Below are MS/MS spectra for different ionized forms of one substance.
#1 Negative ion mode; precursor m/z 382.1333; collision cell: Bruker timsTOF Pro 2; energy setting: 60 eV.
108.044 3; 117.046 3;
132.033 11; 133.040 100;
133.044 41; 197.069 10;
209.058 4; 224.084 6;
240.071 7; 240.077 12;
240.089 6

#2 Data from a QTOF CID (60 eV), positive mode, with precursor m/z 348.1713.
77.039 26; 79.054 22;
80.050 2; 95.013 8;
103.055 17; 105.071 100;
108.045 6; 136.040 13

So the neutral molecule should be 347.1639 from 382.1333 as [M+Cl]-; 347.1640 from 348.1713 as [M+H]+.
formula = C21H21N3O2
fragments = from the [M+H]+ precursor, 136.040 C7H6NO2+, 105.071 C8H9+, 103.055 C8H7+, 79.054 C6H7+, 77.039 C6H5+
smiles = Cc1ccccc1CNc1ccccc1NC(=O)c1ccc(=O)n(C)c1
